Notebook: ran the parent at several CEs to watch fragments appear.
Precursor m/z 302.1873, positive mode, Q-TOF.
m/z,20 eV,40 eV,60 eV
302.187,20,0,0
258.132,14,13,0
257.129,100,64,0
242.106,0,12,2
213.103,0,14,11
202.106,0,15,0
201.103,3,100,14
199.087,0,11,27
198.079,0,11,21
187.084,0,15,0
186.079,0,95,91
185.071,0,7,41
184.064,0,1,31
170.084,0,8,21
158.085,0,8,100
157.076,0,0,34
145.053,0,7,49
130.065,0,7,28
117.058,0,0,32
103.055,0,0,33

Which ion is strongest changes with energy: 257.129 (C15H17N2O2+) at the low end, 158.085 (C10H10N2+) at the high end.
Adduct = [M+H]+
Fragments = 257.129 C15H17N2O2+; 242.106 C14H14N2O2+; 213.103 C13H13N2O+; 201.103 C12H13N2O+; 199.087 C12H11N2O+; 198.079 C12H10N2O+; 186.079 C11H10N2O+; 185.071 C11H9N2O+
Formula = C17H23N3O2
Smiles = COc1cccc2c(N3CCOC(CN(C)C)C3)nccc12
